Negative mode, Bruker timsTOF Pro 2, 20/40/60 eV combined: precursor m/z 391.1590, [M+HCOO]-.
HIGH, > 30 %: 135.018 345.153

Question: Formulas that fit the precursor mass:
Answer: C15H21F3N4O2 (-2.5 ppm), C15H27ClN4OS (+4.0 ppm), C20H23FO4 (+8.0 ppm), C15H24F2N4OS (-8.9 ppm); 59 CHNOPSFCl formulas within 10 ppm
Question: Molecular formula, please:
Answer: C15H21F3N4O2
Question: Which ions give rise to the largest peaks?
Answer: 345.153 C15H20F3N4O2-; 135.018 C4H2F3N2-
Question: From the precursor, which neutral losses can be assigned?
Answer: CH2O2 (formic acid from the adduct) to 345.153
Question: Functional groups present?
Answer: urea; piperidine; pyrazole; trifluoromethyl
Question: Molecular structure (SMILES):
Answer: O=C(NC1CCCOC1)N1CCC(n2ccc(C(F)(F)F)n2)CC1
